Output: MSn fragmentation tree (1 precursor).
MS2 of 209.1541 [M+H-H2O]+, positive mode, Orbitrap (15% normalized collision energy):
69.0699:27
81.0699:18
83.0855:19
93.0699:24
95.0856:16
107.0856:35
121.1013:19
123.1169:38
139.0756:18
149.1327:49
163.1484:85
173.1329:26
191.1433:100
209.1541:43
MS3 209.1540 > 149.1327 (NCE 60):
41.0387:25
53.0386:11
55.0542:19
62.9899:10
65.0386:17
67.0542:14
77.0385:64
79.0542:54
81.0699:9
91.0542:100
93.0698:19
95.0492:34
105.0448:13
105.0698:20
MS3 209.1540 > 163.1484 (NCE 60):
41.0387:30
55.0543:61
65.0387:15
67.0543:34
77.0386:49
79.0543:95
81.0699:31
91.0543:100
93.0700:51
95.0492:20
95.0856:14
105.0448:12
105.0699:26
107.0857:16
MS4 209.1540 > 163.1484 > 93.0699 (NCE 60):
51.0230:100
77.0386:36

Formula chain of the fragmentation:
C13H21O2+ -(C2H4O2)-> C11H17+
C13H21O2+ -(CH2O2)-> C12H19+ -(C5H10)-> C7H9+
Which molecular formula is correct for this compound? C13H22O3. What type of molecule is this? Fatty Acyls / Fatty alcohols. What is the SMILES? CC(O)C(C)CCCCCC1C=CC(=O)O1. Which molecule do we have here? (2S)-2-[(6S)-7-hydroxy-6-methyloctyl]-2H-furan-5-one.
